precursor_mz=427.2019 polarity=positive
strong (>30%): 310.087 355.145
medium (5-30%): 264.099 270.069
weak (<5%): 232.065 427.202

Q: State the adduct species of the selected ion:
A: [M+H]+
Q: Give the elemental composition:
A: C20H26N8OS
Q: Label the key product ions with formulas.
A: 355.145 C16H19N8S+, 310.087 C14H12N7S+
Q: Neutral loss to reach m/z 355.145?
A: C4H8O
Q: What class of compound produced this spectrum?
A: Organoheterocyclic compounds > Imidazopyrazines
Q: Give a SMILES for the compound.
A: CCN(Cc1cc(Nc2nc(C)cn3c(-c4cn[nH]c4)cnc23)sn1)C(C)(C)CO
Q: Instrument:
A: Orbitrap ID-X
Q: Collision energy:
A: NCE 30
